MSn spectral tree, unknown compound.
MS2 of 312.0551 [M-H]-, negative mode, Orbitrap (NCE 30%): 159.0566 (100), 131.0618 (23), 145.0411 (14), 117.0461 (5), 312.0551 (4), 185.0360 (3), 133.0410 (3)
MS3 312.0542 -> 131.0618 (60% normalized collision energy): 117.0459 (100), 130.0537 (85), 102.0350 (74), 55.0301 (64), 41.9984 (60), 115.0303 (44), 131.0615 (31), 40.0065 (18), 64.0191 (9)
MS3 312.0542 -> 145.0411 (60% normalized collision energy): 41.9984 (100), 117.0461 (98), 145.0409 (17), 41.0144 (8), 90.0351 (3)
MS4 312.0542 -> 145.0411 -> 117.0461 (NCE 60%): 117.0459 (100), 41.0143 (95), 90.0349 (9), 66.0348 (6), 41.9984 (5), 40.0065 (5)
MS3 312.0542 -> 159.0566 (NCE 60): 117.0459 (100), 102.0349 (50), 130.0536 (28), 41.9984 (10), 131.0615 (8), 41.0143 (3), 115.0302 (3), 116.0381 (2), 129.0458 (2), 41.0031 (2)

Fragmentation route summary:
C16H11ClN3O2- -(C8H4ClNO2)-> C8H7N2-
C16H11ClN3O2- -(C8H6ClNO)-> C8H5N2O- -(CO)-> C7H5N2-
C16H11ClN3O2- -(C7H4ClNO)-> C9H7N2O-
FORMULA: C16H12ClN3O2
SMILES: O=C(Cn1c(=O)cnc2ccccc21)Nc1ccc(Cl)cc1
